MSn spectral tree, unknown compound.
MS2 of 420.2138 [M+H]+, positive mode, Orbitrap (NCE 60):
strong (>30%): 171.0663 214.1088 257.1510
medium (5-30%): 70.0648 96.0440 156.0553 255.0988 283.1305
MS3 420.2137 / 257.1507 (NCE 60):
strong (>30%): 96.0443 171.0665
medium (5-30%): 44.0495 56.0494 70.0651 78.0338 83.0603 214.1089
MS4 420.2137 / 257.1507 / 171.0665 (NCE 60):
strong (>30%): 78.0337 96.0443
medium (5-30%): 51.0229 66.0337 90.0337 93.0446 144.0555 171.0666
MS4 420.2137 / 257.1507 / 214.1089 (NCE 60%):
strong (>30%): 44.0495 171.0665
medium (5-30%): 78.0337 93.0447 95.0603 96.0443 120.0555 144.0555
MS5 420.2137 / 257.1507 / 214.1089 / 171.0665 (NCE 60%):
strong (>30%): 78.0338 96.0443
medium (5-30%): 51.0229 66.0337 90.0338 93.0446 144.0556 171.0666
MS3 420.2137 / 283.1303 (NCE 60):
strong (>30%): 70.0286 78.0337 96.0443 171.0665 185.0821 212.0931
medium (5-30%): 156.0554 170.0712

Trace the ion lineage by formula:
C22H26N7O2+, minus C9H9NO2 gives C13H17N6+, minus C4H10N2 gives C9H7N4+
C22H26N7O2+, minus C9H9NO2 gives C13H17N6+, minus C2H5N gives C11H12N5+, minus C2H5N gives C9H7N4+
C22H26N7O2+, minus C8H11NO gives C14H15N6O+
formula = C22H25N7O2
smiles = COc1ccc(C)cc1NC(=O)N1CCN(c2ccc(Nc3ccccn3)nn2)CC1
